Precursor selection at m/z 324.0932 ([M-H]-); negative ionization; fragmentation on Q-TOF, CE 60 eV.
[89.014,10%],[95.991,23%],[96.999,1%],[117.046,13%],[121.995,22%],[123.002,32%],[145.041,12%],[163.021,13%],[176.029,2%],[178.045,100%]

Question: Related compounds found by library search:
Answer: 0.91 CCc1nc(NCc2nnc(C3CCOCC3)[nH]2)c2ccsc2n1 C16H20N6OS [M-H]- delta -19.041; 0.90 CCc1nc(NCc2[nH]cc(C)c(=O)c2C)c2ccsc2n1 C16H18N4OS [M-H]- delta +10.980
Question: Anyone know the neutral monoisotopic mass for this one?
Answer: 325.0997
Question: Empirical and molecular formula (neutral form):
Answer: C16H15N5OS
Question: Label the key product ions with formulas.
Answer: 178.045 C8H8N3S-, 145.041 C8H5N2O-, 117.046 C7H5N2-
Question: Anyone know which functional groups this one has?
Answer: benzene ring, thiophene, imidazole, pyrimidine
Question: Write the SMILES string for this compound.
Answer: CCc1nc(NCc2ccc3[nH]c(=O)[nH]c3c2)c2ccsc2n1
